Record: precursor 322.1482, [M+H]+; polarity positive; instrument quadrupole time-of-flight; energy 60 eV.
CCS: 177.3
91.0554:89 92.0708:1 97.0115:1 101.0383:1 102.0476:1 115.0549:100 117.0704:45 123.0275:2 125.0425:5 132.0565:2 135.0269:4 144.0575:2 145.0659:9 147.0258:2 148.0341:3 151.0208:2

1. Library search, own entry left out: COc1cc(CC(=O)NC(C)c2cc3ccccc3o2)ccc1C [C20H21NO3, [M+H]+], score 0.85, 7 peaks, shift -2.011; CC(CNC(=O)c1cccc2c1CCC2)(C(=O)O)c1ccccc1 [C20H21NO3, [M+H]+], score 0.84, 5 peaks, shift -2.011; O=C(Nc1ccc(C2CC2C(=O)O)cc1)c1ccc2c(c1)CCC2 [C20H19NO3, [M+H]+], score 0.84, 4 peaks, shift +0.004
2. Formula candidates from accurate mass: C17H23NO3S (+3.3 ppm), C9H19F4N5O3 (-4.6 ppm), C9H20ClN9O2 (-6.0 ppm), C18H16FN5 (+6.1 ppm), C14H21F2NO5 (+6.7 ppm); 30 CHNOPSFCl formulas within 10 ppm
3. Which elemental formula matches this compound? C17H23NO3S
4. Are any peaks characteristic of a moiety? 91.0554 = benzyl/tropylium
5. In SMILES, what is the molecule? CCC1(CNC(=O)C2Cc3cc(C)ccc3S2(=O)=O)CCC1
